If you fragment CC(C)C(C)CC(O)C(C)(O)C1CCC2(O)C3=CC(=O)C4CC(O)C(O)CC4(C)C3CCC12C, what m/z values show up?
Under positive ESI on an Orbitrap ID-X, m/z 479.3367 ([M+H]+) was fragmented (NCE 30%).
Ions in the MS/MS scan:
95.085	100
113.096	69
123.116	46
249.148	35
173.096	31
295.206	31
313.216	26
283.170	25
195.174	23
443.316	23
191.107	22
187.111	22
